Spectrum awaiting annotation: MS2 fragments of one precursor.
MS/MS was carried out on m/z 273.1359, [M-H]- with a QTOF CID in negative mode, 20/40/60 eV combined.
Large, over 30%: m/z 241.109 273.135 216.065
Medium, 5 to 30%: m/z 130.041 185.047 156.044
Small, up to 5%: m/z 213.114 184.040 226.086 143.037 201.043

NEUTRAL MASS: 274.1430
PRECURSOR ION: C14H17N4O2-
FRAGMENTS: 241.109 C13H13N4O-; 216.065 C10H8N4O2-; 185.047 C9H5N4O-; 130.041 C7H4N3-
NEUTRAL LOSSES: CH4O (methanol) to 241.109
FORMULA: C14H18N4O2
RDBE: 8
GROUPS: ester; methoxy; aniline nitrogen; pyridine
NAME: methyl 3,3-dimethyl-2-({pyrido[2,3-b]pyrazin-6-yl}amino)butanoate
SMILES: COC(=O)C(Nc1ccc2nccnc2n1)C(C)(C)C
